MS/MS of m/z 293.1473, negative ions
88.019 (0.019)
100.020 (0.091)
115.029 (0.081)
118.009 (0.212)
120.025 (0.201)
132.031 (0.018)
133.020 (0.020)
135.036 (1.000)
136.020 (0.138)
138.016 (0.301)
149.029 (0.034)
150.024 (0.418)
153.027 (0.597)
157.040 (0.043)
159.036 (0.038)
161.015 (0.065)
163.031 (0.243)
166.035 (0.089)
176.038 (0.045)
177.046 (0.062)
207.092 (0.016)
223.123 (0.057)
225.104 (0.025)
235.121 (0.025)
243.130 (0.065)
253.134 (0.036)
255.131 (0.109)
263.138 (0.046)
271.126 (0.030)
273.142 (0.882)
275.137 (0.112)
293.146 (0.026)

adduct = [M-H]-
candidate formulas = C16H20F2N2O (+0.7 ppm), C18H24ClF (-1.6 ppm), C11H18N8O2 (-2.4 ppm), C15H25ClF2O (-5.5 ppm), C10H23ClN6O2 (-8.6 ppm); 20 CHNOPSFCl formulas within 10 ppm
formula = C16H20F2N2O
smiles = N#Cc1cc(F)c(NCC2(CCO)CCCCC2)c(F)c1
instrument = Bruker timsTOF Pro 2
collision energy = 40 eV
ccs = 167.9
